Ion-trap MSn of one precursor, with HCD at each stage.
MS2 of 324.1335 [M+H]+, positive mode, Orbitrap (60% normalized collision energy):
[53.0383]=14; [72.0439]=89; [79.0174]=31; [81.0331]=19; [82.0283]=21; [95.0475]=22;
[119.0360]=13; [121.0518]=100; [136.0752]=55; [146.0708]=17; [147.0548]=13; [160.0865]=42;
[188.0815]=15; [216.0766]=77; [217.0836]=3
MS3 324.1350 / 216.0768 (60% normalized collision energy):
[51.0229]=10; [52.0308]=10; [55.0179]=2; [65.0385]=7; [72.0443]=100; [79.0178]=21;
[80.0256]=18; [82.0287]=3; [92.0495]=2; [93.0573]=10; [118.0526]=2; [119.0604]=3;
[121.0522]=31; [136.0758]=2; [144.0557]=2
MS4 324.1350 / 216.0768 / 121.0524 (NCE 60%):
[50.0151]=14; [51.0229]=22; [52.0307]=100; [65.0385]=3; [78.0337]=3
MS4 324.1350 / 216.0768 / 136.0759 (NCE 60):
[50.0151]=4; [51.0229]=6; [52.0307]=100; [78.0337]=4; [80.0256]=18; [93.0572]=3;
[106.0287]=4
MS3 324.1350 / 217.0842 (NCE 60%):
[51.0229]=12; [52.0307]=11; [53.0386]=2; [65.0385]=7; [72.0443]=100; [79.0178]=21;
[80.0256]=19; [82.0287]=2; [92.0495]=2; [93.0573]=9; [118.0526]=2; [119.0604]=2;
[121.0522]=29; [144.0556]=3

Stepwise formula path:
C18H18N3O3+, minus C7H8O gives C11H10N3O2+
C18H18N3O3+, minus C7H7O gives C11H11N3O2+
Anyone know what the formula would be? C18H17N3O3. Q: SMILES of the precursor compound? Cc1ccccc1OCc1ccc(-c2nc(C#N)c(N(C)C)o2)o1.
